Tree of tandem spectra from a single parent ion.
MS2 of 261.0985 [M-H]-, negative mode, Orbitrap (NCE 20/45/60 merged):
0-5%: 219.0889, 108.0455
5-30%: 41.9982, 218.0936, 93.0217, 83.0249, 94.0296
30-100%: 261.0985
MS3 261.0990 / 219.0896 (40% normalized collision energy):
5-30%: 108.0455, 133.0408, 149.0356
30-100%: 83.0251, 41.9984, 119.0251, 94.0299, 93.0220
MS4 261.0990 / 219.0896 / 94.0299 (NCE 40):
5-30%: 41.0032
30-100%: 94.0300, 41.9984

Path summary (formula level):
C12H13N4O3-, minus C2H2O gives C10H11N4O2-, minus C5H7N3O gives C5H4NO-
Question: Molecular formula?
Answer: C12H14N4O3
Question: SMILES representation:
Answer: O=C1NCC2CN(C(=O)c3ccc(=O)[nH]c3)CCN12
Question: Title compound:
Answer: 7-(6-hydroxypyridine-3-carbonyl)-octahydroimidazo[1,5-a]pyrazin-3-one
